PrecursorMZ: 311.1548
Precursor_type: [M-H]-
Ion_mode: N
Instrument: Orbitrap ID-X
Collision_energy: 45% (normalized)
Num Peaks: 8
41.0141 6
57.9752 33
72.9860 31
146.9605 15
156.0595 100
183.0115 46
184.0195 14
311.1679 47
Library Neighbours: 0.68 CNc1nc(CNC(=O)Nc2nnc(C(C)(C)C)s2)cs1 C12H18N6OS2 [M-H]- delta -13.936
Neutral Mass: 312.1620
Formula: C14H24N4O2S
Fragments: 183.0115 C6H5N3O2S-; 156.0595 C6H10N3S-; 41.0141 CHN2-
Rdbe: 5
Smiles: CC1(C)CC(NC(=O)Nc2nnc(C(C)(C)C)s2)CCO1
